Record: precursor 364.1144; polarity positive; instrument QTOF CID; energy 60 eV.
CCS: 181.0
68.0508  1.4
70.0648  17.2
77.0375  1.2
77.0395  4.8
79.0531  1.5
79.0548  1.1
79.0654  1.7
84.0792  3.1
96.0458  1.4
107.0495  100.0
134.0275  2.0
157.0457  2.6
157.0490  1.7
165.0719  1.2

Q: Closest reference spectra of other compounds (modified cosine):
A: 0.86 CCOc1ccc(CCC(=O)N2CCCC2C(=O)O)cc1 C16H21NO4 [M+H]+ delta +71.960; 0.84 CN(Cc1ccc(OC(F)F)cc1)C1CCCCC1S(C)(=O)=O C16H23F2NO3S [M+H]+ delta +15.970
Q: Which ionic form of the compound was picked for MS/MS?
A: [M+H]+
Q: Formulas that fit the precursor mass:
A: C14H19F2N3O4S (+1.9 ppm), C16H21Cl2F2N3 (-2.6 ppm), C9H17F4N7O2S (-8.1 ppm); 109 CHNOPSFCl formulas within 10 ppm
Q: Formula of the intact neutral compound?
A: C14H19F2N3O4S
Q: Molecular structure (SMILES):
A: CNS(=O)(=O)C1CCN(C(=O)NCc2ccc(OC(F)F)cc2)C1
